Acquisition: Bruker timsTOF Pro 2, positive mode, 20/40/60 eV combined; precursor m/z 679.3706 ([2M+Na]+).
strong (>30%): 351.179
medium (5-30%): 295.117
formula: C18H24N4O2
smiles: CC(C)(C)n1cc(C(=O)N2CCCC2COc2ccccc2)nn1
